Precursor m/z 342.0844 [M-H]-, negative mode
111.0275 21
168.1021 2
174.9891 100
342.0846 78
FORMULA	C15H21NO4S2
SMILES	Cc1cc(C)c(S(=O)(=O)N2C(C(=O)O)CC3CCCCC32)s1
INSTRUMENT	Bruker timsTOF Pro 2
COLLISION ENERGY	20 eV
CCS	176.4
